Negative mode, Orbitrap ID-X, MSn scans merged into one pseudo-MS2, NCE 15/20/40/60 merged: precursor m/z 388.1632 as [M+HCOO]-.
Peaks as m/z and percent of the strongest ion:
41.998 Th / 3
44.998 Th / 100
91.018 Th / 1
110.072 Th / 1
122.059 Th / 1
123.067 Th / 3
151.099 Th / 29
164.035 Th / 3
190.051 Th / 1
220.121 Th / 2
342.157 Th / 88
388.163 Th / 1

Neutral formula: C17H21N5O3
Tentative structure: CCNc1cc(NCCNC(=O)c2ccc3c(c2)OCO3)nc(C)n1
